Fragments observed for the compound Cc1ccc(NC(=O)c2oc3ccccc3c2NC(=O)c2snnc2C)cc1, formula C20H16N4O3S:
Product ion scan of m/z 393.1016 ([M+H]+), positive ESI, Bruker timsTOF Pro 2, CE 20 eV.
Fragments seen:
+++ (over 30%): [232.043,293.093 [C17H13N2O3+]]
++ (5 to 30%): [108.082 [C7H10N+],198.056,199.064,230.028,258.023,286.029 [C13H8N3O3S+]]
+ (up to 5%): [98.991,106.065 [C7H8N+],134.061 [C8H8NO+],160.041 [C9H6NO2+],170.061,186.019 [C10H4NO3+],204.049,323.086,365.096,393.102 [C20H17N4O3S+]]
